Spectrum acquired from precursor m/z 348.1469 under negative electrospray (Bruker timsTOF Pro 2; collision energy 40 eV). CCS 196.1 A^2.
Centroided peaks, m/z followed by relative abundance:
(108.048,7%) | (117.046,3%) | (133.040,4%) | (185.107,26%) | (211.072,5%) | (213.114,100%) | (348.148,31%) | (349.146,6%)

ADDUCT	[M-H]-
FORMULA	C19H19N5O2
SMILES	Cc1ccc(C(=O)Nc2ccc(-c3nnc4n3CCCC4)cc2)c(=O)[nH]1
